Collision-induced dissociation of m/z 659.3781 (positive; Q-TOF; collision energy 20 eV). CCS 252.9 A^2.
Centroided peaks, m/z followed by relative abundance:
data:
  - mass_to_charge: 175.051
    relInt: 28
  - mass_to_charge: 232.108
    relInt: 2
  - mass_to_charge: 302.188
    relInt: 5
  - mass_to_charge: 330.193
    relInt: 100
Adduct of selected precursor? [2M+H]+. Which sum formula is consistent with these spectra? C17H23N5O2. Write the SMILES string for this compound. COc1ccc(C(=O)N(C2CC2)C(C)C(C)C)cc1-n1cnnn1. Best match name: N-cyclopropyl-4-methoxy-N-(3-methylbutan-2-yl)-3-(1H-1,2,3,4-tetrazol-1-yl)benzamide.
